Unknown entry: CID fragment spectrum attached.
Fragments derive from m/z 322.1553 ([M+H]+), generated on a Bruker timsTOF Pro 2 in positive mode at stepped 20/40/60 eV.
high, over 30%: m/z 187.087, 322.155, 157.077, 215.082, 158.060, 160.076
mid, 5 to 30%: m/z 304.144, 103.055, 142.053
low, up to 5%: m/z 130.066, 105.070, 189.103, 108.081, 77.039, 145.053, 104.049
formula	C19H19N3O2
smiles	CCc1ccc2nc(CC(=O)Nc3ccc(C)cc3)[nH]c(=O)c2c1
name	2-(6-ethyl-4-oxo-3,4-dihydroquinazolin-2-yl)-N-(4-methylphenyl)acetamide
